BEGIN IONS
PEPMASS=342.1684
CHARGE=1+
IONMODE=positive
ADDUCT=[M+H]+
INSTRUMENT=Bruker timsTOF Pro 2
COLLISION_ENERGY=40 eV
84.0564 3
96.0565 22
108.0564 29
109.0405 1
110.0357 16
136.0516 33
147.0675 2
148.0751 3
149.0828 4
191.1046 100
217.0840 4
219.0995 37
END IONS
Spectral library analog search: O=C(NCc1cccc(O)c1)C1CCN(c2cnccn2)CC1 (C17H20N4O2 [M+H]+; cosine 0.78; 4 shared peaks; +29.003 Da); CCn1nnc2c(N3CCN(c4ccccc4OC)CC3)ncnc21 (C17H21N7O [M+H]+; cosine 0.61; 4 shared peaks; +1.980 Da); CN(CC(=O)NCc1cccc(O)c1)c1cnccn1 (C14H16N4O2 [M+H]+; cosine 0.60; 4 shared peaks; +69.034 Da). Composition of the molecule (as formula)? C16H19N7O2. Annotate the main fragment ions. 219.0995 C9H11N6O+, 217.0840 C9H9N6O+, 191.1046 C8H11N6+, 136.0516 C6H6N3O+, 108.0564 C5H6N3+, 96.0565 C4H6N3+, 84.0564 C3H6N3+. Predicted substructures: amide, methoxy, benzene ring, pyrazole. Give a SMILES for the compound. N(C(=O)c1c(C)n[nH]c1NCc1cnn(C)n1)c1ccccc1OC.
